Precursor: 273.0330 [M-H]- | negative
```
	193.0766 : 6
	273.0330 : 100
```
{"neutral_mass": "274.0412", "formula": "C13H10N2O3S", "fragments": "193.0766 C13H9N2-", "class": "Phenylbenzimidazoles", "groups": "sulfonic acid; benzene ring; imidazole", "smiles": "O=S(=O)(O)c1ccc2nc(-c3ccccc3)[nH]c2c1", "name": "Ensulizole", "instrument": "Orbitrap ID-X", "collision_energy": "NCE 20%"}
